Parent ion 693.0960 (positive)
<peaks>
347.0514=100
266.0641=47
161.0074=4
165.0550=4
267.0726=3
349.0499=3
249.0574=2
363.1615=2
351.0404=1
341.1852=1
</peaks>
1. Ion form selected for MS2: [2M+H]+
2. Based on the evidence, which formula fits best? C16H14N2O3S2
3. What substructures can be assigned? amide; sulfonamide; benzene ring; thiophene
4. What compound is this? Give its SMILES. Cc1ccc(NC(=O)c2ccc3sccc3c2)cc1S(N)(=O)=O
5. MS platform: Bruker timsTOF Pro 2
6. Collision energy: stepped 20/40/60 eV
7. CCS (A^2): 240.7
